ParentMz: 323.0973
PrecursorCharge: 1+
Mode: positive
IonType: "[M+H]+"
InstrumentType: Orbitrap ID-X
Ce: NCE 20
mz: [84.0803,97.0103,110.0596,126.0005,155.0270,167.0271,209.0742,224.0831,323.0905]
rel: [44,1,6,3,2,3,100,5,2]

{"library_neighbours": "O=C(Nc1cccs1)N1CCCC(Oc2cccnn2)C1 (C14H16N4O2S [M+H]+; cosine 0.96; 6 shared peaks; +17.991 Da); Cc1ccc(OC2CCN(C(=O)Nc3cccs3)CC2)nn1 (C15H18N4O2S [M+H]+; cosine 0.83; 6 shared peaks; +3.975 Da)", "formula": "C14H15FN4O2S", "precursor_ion": "C14H16FN4O2S+", "fragments": "209.0742 C10H13N2OS+, 110.0596 C6H8NO+, 84.0803 C5H10N+", "rdbe": "9", "groups": "urea, piperidine, thiophene, pyrimidine, aryl fluoride", "smiles": "O=C(Nc1cccs1)N1CCCC(Oc2ncc(F)cn2)C1"}
